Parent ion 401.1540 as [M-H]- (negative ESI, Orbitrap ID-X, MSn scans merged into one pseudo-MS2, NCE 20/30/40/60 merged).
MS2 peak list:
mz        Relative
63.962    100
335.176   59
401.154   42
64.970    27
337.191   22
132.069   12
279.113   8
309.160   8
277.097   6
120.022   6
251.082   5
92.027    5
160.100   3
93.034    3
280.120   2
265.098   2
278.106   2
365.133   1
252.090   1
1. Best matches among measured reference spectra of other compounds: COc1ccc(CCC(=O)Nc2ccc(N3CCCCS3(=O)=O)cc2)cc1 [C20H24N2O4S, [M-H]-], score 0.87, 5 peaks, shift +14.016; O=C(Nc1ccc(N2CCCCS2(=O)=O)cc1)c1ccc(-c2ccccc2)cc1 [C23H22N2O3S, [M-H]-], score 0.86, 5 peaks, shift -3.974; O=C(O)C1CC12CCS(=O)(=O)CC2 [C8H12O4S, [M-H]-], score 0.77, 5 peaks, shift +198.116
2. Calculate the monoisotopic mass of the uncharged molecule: 402.1613
3. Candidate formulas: C21H26N2O4S (-0.1 ppm), C21H32ClFS2 (-1.3 ppm), C17H30F3O3PS (+1.8 ppm), C15H27N6O3PS (+2.4 ppm), C13H25ClF2N6O4 (+4.7 ppm); 70 CHNOPSFCl formulas within 5 ppm
4. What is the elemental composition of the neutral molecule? C21H26N2O4S
5. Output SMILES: CCCCOc1ccc(C(=O)Nc2ccc(N3CCCCS3(=O)=O)cc2)cc1
